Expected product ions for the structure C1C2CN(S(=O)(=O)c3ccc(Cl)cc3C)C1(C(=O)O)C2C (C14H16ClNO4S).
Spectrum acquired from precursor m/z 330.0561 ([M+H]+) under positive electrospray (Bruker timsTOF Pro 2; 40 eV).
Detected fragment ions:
Big peaks [>30%]: 125.016 | Mid-size peaks [5-30%]: 89.039 / 94.066 / 96.082 / 109.011 / 110.019 / 144.988 / 153.019 / 188.978 | Small peaks [<5%]: 79.055 / 80.051 / 81.058 / 99.000 / 112.008 / 172.983
